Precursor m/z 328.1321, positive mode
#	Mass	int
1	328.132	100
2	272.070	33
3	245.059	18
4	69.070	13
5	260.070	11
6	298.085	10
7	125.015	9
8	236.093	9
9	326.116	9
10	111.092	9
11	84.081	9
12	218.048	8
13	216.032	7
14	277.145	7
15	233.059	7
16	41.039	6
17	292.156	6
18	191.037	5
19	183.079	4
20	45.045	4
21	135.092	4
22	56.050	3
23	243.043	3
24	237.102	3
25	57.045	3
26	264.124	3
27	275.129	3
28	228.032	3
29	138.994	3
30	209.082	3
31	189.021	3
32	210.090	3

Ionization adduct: [M+H]+. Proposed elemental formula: C17H18ClN5. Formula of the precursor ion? C17H19ClN5+. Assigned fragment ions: 272.070 C13H11ClN5+, 245.059 C12H10ClN4+, 69.070 C5H9+. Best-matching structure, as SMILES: Cc1cc(Cl)ccc1-n1ncc2c(N3CCCCC3)ncnc21. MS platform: Orbitrap ID-X. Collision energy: 60% (normalized).
